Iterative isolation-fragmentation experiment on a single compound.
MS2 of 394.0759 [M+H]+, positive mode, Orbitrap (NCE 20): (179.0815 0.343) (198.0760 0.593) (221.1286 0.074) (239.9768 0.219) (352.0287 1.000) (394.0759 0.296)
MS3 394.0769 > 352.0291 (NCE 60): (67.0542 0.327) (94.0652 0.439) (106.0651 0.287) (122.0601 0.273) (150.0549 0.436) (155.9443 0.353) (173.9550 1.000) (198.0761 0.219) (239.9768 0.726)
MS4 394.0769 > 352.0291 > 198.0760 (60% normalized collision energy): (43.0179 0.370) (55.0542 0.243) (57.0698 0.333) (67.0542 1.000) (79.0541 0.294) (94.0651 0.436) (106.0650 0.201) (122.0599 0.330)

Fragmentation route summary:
C17H21BrN3O3+ -(C3H6)-> C14H15BrN3O3+
{"formula": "C17H20BrN3O3", "smiles": "CC(C)N(C(=O)c1coc(C2CCOCC2)n1)c1ccc(Br)cn1"}
